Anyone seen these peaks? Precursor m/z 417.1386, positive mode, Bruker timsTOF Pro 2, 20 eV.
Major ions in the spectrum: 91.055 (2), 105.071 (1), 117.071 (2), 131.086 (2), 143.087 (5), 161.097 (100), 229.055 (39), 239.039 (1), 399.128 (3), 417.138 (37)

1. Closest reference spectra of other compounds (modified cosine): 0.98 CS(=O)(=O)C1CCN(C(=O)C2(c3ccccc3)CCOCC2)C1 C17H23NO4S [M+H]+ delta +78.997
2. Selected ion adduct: [M+H]+
3. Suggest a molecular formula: C22H22ClFN2O3
4. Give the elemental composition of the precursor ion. C22H23ClFN2O3+
5. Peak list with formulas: 399.128 C22H21ClFN2O2+; 229.055 C10H11ClFN2O+
6. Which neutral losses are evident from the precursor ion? H2O (water) to 399.128
7. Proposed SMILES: O=C1C(NC(=O)C2(c3ccccc3)CCOCC2)CCN1c1ccc(F)c(Cl)c1
8. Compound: N-[1-(3-chloro-4-fluorophenyl)-2-oxopyrrolidin-3-yl]-4-phenyloxane-4-carboxamide
